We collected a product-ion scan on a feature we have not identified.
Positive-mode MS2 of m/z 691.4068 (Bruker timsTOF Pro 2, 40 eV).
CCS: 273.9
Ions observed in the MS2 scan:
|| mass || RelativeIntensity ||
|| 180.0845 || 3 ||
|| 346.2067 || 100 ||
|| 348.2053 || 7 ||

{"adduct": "[2M+H]+", "formula": "C18H27N5S", "smiles": "c12nnc(C)n1CC(CNCc1csc(C3CCCCC3)n1)CC2"}
